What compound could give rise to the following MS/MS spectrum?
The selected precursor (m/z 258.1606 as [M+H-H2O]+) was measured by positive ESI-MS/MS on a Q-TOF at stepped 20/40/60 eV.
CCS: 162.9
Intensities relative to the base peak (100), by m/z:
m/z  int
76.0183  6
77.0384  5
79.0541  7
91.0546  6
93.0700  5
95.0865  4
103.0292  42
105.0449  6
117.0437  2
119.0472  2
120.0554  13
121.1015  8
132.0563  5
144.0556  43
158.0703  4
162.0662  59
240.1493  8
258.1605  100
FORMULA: C15H21N3O2
SMILES: N#Cc1ccc(NC(CO)C(O)C2CCCCC2)nc1
NAME: 6-[(1-cyclohexyl-1,3-dihydroxypropan-2-yl)amino]pyridine-3-carbonitrile
